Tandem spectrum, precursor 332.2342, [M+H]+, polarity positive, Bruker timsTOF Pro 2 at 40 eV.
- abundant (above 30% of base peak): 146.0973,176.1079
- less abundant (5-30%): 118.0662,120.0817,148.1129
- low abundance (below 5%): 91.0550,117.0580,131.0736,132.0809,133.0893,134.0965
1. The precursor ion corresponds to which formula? C19H30N3O2+
2. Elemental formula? C19H29N3O2
3. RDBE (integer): 7
4. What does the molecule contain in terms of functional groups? secondary amine, tertiary amine, aniline nitrogen, benzene ring, morpholine
5. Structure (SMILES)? C1(CNCc2ccccc2N2CCOCC2)CN(C2CC2)CCO1
